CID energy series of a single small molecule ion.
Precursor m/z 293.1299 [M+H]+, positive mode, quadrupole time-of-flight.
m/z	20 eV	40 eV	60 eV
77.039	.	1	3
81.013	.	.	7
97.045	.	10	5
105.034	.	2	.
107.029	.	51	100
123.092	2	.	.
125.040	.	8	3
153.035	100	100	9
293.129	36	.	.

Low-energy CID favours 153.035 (C8H6FO2+), whereas high-energy CID favours 107.029 (C7H4F+).
Assign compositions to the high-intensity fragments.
153.035 C8H6FO2+; 107.029 C7H4F+
Determine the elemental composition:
C15H17FN2O3
SMILES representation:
c1cc(C(=O)N2CCCC3C(=O)NCC32)cc(F)c1CO
